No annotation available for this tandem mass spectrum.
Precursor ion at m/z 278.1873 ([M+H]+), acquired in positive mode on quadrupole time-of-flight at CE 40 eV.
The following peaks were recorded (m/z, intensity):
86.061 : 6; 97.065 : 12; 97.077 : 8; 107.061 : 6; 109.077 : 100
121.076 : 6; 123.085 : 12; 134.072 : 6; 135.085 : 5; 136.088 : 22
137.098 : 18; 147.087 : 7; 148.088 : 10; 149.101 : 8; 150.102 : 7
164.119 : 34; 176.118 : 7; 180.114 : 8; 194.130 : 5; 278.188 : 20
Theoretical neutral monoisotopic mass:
277.1790
Ion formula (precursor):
C15H24N3O2+
Deduce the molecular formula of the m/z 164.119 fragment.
C9H14N3+
So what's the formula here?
C15H23N3O2
Functional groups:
aniline nitrogen, morpholine
Proposed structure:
Cc1cnc(C)c(N2CC(C)OC3(CCCOC3)C2)n1
Record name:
4-(3,6-dimethylpyrazin-2-yl)-2-methyl-1,8-dioxa-4-azaspiro[5.5]undecane
